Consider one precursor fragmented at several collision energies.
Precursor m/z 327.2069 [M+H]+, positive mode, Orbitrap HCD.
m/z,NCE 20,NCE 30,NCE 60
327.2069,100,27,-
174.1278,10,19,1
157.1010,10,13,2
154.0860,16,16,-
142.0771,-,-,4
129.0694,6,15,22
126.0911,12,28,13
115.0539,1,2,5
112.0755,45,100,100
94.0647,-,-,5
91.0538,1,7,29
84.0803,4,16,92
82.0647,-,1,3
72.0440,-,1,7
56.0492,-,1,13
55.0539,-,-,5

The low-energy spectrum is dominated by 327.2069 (C20H27N2O2+), the high-energy spectrum by 112.0755 (C6H10NO+).
{"fragments": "174.1278 C12H16N+, 157.1010 C12H13+, 154.0860 C8H12NO2+, 129.0694 C10H9+, 126.0911 C7H12NO+, 112.0755 C6H10NO+, 91.0538 C7H7+, 84.0803 C5H10N+", "formula": "C20H26N2O2", "smiles": "CC(=O)N1CCC(C(=O)N2CC3(CC(c4ccccc4)C3)C2)CC1"}
